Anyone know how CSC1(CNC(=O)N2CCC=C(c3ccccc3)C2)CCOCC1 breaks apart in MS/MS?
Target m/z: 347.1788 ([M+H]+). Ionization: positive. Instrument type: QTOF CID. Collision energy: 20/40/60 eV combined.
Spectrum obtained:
High (over 30%):
299.1756; 186.0925; 160.1134; 128.0631; 97.0658
Mid (5 to 30%):
347.1797; 145.0665; 143.0854
